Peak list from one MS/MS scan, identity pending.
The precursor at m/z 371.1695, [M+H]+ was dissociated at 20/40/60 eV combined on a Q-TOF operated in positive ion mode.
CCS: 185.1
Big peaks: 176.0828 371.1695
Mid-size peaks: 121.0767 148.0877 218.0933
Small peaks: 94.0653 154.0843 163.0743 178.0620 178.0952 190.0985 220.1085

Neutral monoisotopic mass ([M+H]+): 371.1695 - 1.0073 = 370.1622 Da
78 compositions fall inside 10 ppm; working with C17H21F3N4O2 (+1.5 ppm; RDBE 8).
Here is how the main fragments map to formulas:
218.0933 C11H12N3O2+, loss of C6H10F3N
154.0843 C6H11F3N+, loss of C11H11N3O2
94.0653 C6H8N+, loss of C11H14F3N3O2
Candidate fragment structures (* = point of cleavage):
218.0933 *C(=O)CCc1c(C)nc2cc(O)nn2c1C
154.0843 *N1CCC(C(F)(F)F)CC1
The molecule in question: 3-{2-hydroxy-5,7-dimethylpyrazolo[1,5-a]pyrimidin-6-yl}-1-[4-(trifluoromethyl)piperidin-1-yl]propan-1-one (C17H21F3N4O2), SMILES Cc1nc2cc(O)nn2c(C)c1CCC(=O)N1CCC(C(F)(F)F)CC1.
Isomers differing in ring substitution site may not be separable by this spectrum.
